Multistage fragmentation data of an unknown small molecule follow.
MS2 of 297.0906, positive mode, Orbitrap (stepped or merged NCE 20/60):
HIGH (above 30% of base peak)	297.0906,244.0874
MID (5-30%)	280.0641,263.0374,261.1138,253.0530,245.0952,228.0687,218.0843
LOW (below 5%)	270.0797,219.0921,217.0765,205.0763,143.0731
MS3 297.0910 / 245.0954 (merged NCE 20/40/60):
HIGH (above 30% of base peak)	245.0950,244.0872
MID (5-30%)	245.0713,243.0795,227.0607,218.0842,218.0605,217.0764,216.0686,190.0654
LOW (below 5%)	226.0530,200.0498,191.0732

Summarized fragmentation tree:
C16H14ClN4+, minus ClH3N gives C16H11N3+
1. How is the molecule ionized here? [M+H]+
2. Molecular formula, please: C16H13ClN4
3. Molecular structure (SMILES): Nc1ccc(-c2cnc(N)c(-c3ccc(Cl)cc3)c2)cn1
